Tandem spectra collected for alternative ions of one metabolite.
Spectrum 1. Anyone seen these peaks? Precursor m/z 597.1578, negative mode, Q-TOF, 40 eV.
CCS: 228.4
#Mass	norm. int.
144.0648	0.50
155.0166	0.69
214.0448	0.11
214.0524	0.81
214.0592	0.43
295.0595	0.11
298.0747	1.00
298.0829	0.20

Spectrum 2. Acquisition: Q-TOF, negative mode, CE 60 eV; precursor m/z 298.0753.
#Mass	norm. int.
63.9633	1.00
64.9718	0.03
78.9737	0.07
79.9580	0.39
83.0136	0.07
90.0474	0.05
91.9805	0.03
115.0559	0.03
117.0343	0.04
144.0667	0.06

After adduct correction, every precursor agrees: 299.0825 from 597.1578 as [2M-H]-, 299.0826 from 298.0753 as [M-H]-.
Q: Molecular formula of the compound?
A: C13H17NO5S
Q: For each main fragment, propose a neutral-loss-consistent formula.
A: from the [M-H]- precursor, 144.0667 C6H10NO3-, 83.0136 C4H3O2-, 79.9580 O3S-, 78.9737 HNO2S-, 63.9633 O2S-
Q: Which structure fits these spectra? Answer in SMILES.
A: O=C(O)CC1CN(S(=O)(=O)Cc2ccccc2)CCO1
